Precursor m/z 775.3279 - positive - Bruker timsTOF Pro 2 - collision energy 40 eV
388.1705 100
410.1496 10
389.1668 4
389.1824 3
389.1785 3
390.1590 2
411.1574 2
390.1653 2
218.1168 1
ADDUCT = [2M+H]+
NEUTRAL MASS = 387.1617
FORMULA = C20H25N3O3S
RDBE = 10
SMILES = CC(C)c1csc(NC(=O)C2CCN(C(=O)COc3ccccc3)CC2)n1
